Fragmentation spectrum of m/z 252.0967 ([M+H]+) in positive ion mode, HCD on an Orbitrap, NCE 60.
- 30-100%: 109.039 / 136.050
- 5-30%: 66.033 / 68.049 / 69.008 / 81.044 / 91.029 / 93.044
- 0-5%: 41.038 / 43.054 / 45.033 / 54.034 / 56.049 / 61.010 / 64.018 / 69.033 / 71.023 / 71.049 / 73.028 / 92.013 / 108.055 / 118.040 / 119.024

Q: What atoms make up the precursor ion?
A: C11H14N3O4+
Q: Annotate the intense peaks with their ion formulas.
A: 136.050 C6H6N3O+, 119.024 C6H3N2O+, 108.055 C5H6N3+, 93.044 C5H5N2+, 91.029 C5H3N2+
Q: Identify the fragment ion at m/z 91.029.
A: C5H3N2+
Q: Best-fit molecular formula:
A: C11H13N3O4
Q: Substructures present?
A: alcohol; aniline nitrogen; pyrimidine; alkyne
Q: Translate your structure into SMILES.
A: C#Cc1cn(C2CC(O)C(CO)O2)c(=O)nc1N
Q: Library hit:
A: 5-Ethynyl-2'-deoxycytidine
